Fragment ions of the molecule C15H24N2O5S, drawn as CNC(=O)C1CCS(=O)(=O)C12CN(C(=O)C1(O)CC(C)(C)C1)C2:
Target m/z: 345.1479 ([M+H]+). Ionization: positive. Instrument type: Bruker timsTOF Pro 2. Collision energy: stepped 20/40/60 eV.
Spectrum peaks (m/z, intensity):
INTENSE [> 30 %]	122.061 [C7H8NO+] / 137.084 [C8H11NO+] / 202.054 [C8H12NO3S+] / 345.148 [C15H25N2O5S+]
MODERATE [5–30 %]	94.066 [C6H8N+] / 108.045 [C6H6NO+] / 108.082 [C7H10N+] / 136.077 [C8H10NO+] / 153.103 [C8H13N2O+] / 184.044 [C8H10NO2S+] / 219.081 [C8H15N2O3S+] / 280.179 [C15H24N2O3+]
CCS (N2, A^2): 179.7
